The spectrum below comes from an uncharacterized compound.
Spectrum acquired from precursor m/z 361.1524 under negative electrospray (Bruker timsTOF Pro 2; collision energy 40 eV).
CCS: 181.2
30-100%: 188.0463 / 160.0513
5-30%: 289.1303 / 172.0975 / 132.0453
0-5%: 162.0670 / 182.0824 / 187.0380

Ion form [M-H]-; neutral M computed as 361.1524 + 1.0073 = 362.1597.
At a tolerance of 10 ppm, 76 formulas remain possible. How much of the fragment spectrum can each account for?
C17H22N4O5 +1.8 ppm, 100%
C20H21F3N2O -2.5 ppm, 99%
C15H27N2O6P -2.8 ppm, 100%
C13H26F3N2O4P +4.0 ppm, 96%
C15H19FN8O2 -5.0 ppm, 100%
Result: C17H22N4O5 (+1.8 ppm, RDBE 9). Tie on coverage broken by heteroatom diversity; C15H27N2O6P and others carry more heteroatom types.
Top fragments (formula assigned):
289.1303 C14H17N4O3-, loss of C3H4O2
188.0463 C9H6N3O2-, loss of C8H15NO3
172.0975 C8H14NO3-, loss of C9H7N3O2
162.0670 C8H8N3O-, loss of C9H13NO4
160.0513 C8H6N3O-, loss of C9H15NO4
132.0453 C8H6NO-, loss of C9H15N3O4
Assigned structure Cc1[nH]c2ccnn2c(=O)c1CC(=O)N(CCC(=O)O)CC1CCCO1; molecular formula C17H22N4O5.
